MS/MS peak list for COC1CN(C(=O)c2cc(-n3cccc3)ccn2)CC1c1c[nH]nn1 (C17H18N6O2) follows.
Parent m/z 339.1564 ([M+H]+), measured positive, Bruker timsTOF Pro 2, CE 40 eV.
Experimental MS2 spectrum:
mz_values = { 143.061, 108.069, 116.050, 261.114, 161.071, 142.053, 234.103, 222.103, 80.050, 92.050, 107.061, 171.056 };
intensity_values = { 100, 17, 15, 11, 7, 5, 5, 5, 5, 4, 4, 3 };
